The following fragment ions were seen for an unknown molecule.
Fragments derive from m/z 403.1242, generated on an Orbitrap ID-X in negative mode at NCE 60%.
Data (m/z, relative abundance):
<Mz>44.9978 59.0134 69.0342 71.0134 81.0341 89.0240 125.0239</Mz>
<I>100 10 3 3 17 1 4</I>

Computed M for [M+HCOO]-: 403.1242 - 44.9982 = 358.1260
A 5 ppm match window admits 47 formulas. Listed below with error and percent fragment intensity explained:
C14H24F2O6S -0.5 ppm, 100%
C16H22O9 -1.1 ppm, 100%
C13H14N10O3 +2.7 ppm, 100%
C17H26O4S2 -3.5 ppm, 100%
Result: C16H22O9 (-1.1 ppm, RDBE 6). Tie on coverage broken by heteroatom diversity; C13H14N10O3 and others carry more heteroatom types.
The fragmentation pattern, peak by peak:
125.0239 C6H5O3-, loss of C11H18O8
81.0341 C5H5O-, loss of C12H18O10
71.0134 C3H3O2-, loss of C14H20O9
59.0134 C2H3O2-, loss of C15H20O9; acetate or sugar cross-ring ion
44.9978 CHO2-, loss of C16H22O9
Interpreted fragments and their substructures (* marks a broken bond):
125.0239 *OC=C1C(=O)OCCC1*
71.0134 *CCOC(*)=O
Classification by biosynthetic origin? Terpenoids > Monoterpenoids > Secoiridoid monoterpenoids
Output: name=Sweroside; formula=C16H22O9; smiles=C=CC1C(OC2OC(CO)C(O)C(O)C2O)OC=C2C(=O)OCCC21
